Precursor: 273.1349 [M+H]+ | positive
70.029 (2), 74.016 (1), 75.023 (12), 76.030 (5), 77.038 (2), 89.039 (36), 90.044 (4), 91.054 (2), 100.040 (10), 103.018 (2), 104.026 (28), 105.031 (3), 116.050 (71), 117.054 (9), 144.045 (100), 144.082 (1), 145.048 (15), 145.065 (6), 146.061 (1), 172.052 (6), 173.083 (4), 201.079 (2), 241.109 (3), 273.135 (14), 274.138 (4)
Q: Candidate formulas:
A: C14H16N4O2 (+1.1 ppm), C7H21FN6S2 (+8.5 ppm), C9H22FN2O4P (-9.2 ppm), C7H21N4O5P (+9.8 ppm); 21 CHNOPSFCl formulas within 10 ppm
Q: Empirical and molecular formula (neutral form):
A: C14H16N4O2
Q: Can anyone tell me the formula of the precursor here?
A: C14H17N4O2+
Q: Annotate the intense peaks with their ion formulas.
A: 144.045 C9H6NO+; 116.050 C8H6N+; 89.039 C7H5+
Q: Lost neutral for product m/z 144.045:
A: C5H11N3O
Q: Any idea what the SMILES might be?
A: COC1CCN(C(=O)c2ccc(-n3ccnn3)cc2)C1
Q: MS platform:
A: Bruker timsTOF Pro 2
Q: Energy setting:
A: 40 eV
Q: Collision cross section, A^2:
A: 165.9
